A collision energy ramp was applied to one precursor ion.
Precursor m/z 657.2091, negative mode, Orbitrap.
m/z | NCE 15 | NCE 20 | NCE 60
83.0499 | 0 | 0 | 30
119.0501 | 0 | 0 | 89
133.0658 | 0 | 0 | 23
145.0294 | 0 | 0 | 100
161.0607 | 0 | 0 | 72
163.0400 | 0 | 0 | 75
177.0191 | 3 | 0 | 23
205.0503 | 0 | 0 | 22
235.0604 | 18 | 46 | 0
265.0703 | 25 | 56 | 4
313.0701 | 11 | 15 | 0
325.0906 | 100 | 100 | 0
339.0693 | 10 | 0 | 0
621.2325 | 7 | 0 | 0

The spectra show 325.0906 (C15H17O8-) as the strongest signal at low energy, with 145.0294 (C9H5O2-) taking its place at high energy.
Q: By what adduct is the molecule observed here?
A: [M+Cl]-
Q: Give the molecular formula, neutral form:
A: C34H38O11
Q: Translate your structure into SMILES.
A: O=C(CCc1ccc(O)cc1)CC(CCc1ccc(O)cc1)OC1OC(COC(=O)C=Cc2ccc(O)cc2)C(O)C(O)C1O
